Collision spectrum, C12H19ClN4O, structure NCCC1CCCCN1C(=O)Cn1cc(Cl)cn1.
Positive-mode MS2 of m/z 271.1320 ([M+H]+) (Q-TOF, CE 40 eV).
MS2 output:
BIG PEAKS, above 30% of base peak: 115.0063 [C4H4ClN2+], 112.1129 [C7H14N+] | MID-SIZE PEAKS, 5-30%: 95.0863 [C7H11+], 84.0816 [C5H10N+], 67.0552 [C5H7+], 172.0280 [C6H7ClN3O+], 226.0752 [C10H13ClN3O+], 143.0012 [C5H4ClN2O+], 70.0664 [C4H8N+], 110.0968 [C7H12N+], 253.1226 [C12H18ClN4+], 93.0706 [C7H9+] | SMALL PEAKS, below 5%: 160.0281 [C5H7ClN3O+], 96.0817 [C6H10N+], 98.0969 [C6H12N+], 87.9956, 254.1060 [C12H17ClN3O+], 112.0758 [C6H10NO+], 122.0971 [C8H12N+], 91.0548 [C7H7+]
Collision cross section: 162.6
